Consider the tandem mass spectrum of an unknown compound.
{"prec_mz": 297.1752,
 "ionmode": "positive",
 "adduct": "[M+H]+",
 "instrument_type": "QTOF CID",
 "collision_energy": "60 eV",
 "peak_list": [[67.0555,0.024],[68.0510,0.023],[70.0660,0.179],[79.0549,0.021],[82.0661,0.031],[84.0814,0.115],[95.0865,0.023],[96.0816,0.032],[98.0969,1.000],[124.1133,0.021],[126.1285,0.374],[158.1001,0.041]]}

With [M+H]+ as the ion type, we get M = 297.1752 - 1.0073 = 296.1679.
18 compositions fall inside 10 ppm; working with C14H24N4OS (+2.8 ppm; RDBE 5).
Annotated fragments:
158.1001 C8H16NS+, loss of C6H9N3O
126.1285 C8H16N+, loss of C6H9N3OS
98.0969 C6H12N+, loss of C8H13N3OS
96.0816 C6H10N+, loss of C8H15N3OS
84.0814 C5H10N+, loss of C9H15N3OS; tetrahydropyridinium (piperidine type)
82.0661 C5H8N+, loss of C9H17N3OS
70.0660 C4H8N+, loss of C10H17N3OS
Formula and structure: C14H24N4OS; C1CCCC(CCSc2nnc(CO)n2C2CC2)N1C
